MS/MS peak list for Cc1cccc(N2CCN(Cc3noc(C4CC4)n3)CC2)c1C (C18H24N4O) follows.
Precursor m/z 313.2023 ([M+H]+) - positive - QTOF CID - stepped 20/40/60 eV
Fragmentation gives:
tall (30-100%): 160.1124, 203.1548, 313.2025
medium (5-30%): 70.0655, 105.0704, 132.0810, 144.0814, 145.0876, 187.1235, 188.1306
Collision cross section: 182.1
